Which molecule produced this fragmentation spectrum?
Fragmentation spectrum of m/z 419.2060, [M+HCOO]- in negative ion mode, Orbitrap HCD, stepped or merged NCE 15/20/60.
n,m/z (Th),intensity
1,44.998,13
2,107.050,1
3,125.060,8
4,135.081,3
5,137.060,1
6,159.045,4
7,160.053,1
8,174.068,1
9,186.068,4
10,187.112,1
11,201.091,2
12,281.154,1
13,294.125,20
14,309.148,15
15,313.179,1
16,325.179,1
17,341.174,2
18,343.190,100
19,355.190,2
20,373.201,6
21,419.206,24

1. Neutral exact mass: 374.2093
2. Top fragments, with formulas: 343.190 C21H27O4-; 309.148 C20H21O3-; 294.125 C19H18O3-
3. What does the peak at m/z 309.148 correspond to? C20H21O3-
4. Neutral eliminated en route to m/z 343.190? C2H4O3
5. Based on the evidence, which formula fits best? C22H30O5
6. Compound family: Hydroxysteroids
7. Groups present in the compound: ketone; alcohol; steroid-type tetracycle
8. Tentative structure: OC1CC2(C)C(CCC2(O)C(=O)CO)C2CC(C)C3=CC(=O)C=CC3(C)C12
9. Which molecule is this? methylprednisolone
